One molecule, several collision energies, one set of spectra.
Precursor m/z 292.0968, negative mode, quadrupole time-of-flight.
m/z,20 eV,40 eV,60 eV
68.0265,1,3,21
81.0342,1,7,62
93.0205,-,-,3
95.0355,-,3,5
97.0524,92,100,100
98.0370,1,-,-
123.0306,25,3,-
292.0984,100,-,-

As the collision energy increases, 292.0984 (C13H15ClN5O-) gives way to 97.0524 (C3H5N4-) as the dominant ion.
Adduct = [M-H]-
Fragments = 123.0306 C4H3N4O-, 97.0524 C3H5N4-, 68.0265 C2H2N3-
Formula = C13H16ClN5O
Smiles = CN(C)C(C(=O)NCc1nnc[nH]1)c1ccc(Cl)cc1
